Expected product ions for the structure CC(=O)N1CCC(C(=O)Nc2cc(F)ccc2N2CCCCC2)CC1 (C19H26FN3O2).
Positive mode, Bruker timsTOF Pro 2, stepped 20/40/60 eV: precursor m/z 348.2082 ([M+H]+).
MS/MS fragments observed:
MAJOR: 84.081 [C5H10N+], 112.076 [C6H10NO+], 348.209 [C19H27FN3O2+] | MODERATE: 126.092 [C7H12NO+] | MINOR: 94.065 [C6H8N+], 195.130 [C11H16FN2+]
Ion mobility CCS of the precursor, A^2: 177.5
